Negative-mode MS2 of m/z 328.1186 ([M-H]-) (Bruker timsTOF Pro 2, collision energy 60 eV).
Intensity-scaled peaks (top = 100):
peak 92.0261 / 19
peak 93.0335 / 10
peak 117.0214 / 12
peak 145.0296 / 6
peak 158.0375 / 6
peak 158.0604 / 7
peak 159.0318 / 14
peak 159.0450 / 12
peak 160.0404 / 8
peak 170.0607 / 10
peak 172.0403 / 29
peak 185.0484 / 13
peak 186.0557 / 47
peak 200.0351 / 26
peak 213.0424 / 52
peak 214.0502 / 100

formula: C18H19NO5
smiles: C1CCC(Oc2cccc(C(=O)NCc3ccc(C(=O)O)o3)c2)C1
